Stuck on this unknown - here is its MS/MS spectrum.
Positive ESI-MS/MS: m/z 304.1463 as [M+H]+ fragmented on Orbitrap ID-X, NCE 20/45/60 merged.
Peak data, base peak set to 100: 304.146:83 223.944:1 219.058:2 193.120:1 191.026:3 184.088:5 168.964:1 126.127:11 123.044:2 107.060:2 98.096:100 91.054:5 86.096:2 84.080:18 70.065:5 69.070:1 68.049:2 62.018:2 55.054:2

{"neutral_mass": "303.1390", "precursor_ion": "C18H23ClNO+", "diagnostic_ions": "84.080 = tetrahydropyridinium (piperidine type)", "formula": "C18H22ClNO", "rdbe": "8", "groups": "tertiary amine, benzene ring, piperidine, aryl chloride", "smiles": "Clc1ccc(OCCCN2CCCCC2)c2ccccc12"}
